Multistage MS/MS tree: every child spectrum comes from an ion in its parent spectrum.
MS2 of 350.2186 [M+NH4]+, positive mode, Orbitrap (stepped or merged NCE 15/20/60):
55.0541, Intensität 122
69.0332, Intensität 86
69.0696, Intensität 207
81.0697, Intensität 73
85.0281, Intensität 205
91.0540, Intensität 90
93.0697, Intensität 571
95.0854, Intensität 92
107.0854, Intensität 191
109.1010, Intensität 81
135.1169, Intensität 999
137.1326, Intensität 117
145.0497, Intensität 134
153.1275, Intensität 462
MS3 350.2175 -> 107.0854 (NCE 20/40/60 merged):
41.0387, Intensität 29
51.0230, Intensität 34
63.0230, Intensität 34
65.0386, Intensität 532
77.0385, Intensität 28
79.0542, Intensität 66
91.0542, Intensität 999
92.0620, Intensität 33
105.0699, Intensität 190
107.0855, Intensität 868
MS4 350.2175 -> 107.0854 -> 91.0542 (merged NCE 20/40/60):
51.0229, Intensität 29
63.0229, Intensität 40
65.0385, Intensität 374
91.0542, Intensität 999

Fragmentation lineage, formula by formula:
C16H32NO7+ -(C8H21NO7)-> C8H11+ -(CH4)-> C7H7+
Q: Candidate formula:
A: C16H28O7
Q: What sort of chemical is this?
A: Lipids and lipid-like molecules > Prenol lipids > Terpene glycosides
Q: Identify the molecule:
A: Rosiridin
Q: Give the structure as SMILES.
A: C1(O)C(OCC=C(C)C(O)CC=C(C)C)OC(CO)C(O)C1O
